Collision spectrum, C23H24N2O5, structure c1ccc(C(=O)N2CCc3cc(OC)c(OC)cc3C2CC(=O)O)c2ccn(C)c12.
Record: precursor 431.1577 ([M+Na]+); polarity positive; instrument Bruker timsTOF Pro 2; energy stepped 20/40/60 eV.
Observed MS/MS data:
130.066:21[C9H8N+] 158.061:56[C10H8NO+] 192.103:15[C11H14NO2+] 198.053:27[C10H9NNaO2+] 214.084:8[C11H13NNaO2+] 240.063:21[C12H11NNaO3+] 387.167:50[C22H24N2NaO3+] 431.158:100[C23H24N2NaO5+]
